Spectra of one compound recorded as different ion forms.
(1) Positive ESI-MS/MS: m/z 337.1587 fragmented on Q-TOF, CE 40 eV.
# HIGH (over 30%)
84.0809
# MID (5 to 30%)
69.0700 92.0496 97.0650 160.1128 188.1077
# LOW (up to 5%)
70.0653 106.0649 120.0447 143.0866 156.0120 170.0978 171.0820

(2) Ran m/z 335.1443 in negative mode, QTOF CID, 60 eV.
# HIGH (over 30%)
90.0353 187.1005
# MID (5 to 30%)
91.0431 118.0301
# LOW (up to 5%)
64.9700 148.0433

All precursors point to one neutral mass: 336.1514 from 337.1587 as [M+H]+, 336.1516 from 335.1443 as [M-H]-.
{"formula": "C17H24N2O3S", "fragments": "from the [M-H]- precursor, 187.1005 C12H13NO-, 118.0301 C7H4NO-, 91.0431 C6H5N-, 90.0353 C6H4N-", "smiles": "O=C(Nc1cccc(S(=O)(=O)N2CCCCC2)c1)C1CCCC1", "name": "N-[3-(piperidine-1-sulfonyl)phenyl]cyclopentanecarboxamide"}
